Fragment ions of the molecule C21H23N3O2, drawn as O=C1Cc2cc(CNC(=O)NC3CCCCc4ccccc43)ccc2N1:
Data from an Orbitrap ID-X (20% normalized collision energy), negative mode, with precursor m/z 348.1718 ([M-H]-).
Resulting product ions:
Product m/z = 41.998 144.045 161.071 203.118 348.171
Abund = 0.039 0.382 0.047 0.309 1.000
ion = [CNO-] [C9H6NO-] [C9H9N2O-] [C12H15N2O-] [C21H22N3O2-]
